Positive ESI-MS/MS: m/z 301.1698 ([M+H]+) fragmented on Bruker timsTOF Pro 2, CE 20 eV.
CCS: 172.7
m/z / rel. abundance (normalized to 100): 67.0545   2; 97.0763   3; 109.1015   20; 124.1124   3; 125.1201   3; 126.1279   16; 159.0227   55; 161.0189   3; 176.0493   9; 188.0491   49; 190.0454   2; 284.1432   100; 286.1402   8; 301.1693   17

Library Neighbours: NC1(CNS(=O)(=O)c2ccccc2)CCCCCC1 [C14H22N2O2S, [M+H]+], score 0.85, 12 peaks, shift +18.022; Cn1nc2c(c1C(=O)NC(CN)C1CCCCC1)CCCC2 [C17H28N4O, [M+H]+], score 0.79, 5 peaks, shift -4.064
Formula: C13H24N4O2S
Neutral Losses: H3N (ammonia) to 284.1432
Groups: primary amine, sulfonamide, pyrazole
Smiles: Cc1n[nH]c(C)c1S(=O)(=O)NCC1(N)CCCCCC1
